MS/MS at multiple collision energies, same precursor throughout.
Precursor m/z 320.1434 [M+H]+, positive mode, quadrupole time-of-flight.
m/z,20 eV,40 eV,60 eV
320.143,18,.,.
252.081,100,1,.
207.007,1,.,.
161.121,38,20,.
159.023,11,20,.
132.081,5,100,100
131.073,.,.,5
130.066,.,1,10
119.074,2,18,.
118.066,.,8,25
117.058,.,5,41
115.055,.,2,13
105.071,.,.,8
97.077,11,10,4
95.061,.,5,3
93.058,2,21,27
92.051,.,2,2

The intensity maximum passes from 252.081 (C11H14N3O2S+) at low energy to 132.081 (C9H10N+) at high energy.
Give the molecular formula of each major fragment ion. 252.081 C11H14N3O2S+, 161.121 C11H15N+, 132.081 C9H10N+, 119.074 C8H9N+, 118.066 C8H8N+, 117.058 C8H7N+, 115.055 C9H7+, 97.077 C5H9N2+. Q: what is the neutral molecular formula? C16H21N3O2S. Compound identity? N-cyclopentyl-1,2-dimethyl-N-phenyl-1H-imidazole-4-sulfonamide. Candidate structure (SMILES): Cc1nc(S(=O)(=O)N(c2ccccc2)C2CCCC2)cn1C.
